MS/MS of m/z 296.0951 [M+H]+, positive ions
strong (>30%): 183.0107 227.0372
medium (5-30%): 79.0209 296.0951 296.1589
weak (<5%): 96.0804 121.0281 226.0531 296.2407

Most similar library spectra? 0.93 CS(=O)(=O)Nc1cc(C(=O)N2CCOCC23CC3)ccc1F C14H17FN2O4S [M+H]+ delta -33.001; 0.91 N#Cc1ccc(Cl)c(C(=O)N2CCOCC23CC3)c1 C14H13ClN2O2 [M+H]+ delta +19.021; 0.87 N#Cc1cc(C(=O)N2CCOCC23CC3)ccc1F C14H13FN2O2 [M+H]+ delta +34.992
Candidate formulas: C14H17NO4S (0.0 ppm), C17H14ClN3 (+0.7 ppm), C13H15FN3O2P (-2.6 ppm), C14H15ClFN3O (-3.2 ppm), C15H13N5S (-4.6 ppm); 20 CHNOPSFCl formulas within 5 ppm
Write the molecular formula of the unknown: C14H17NO4S
Elucidated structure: c1cc(C(=O)N2CCOCC23CC3)ccc1S(C)(=O)=O
Instrument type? Orbitrap ID-X
CE: NCE 20
